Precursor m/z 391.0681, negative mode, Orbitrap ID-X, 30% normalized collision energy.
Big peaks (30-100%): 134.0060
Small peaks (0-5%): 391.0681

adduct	[M-H]-
formula	C20H16N4OS2
groups	amide, thioether, benzene ring, pyrazole, thiazole
smiles	N(C(=O)c1nc2ccccc2s1)c1c2c(nn1-c1ccccc1C)CSC2
name	N-[2-(2-methylphenyl)-2H,4H,6H-thieno[3,4-c]pyrazol-3-yl]-1,3-benzothiazole-2-carboxamide
